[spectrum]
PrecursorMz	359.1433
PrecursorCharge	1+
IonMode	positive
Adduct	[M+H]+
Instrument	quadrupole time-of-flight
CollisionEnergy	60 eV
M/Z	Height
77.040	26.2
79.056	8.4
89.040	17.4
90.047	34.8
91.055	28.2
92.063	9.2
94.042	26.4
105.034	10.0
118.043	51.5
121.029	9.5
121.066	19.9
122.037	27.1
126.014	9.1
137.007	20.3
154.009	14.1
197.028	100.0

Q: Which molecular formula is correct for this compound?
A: C19H22N2O3S
Q: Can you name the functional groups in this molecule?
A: amide, aniline nitrogen, benzene ring, pyrrolidine
Q: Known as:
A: 1-(3-methanesulfonyl-4-methylbenzoyl)-N-phenylpyrrolidin-3-amine
Q: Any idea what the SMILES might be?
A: Cc1ccc(C(=O)N2CCC(Nc3ccccc3)C2)cc1S(C)(=O)=O
